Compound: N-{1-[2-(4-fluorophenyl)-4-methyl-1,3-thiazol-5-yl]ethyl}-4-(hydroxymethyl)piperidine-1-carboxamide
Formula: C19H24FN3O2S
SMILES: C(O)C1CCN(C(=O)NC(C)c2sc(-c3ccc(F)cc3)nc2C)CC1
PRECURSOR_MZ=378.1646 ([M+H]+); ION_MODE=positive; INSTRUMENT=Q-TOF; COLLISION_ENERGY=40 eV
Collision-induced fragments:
194.044 96 C10H9FNS+
220.047 22 C11H9FN2S+
220.060 153 C12H11FNS+
263.066 999 C13H12FN2OS+
CCS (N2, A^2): 195.8
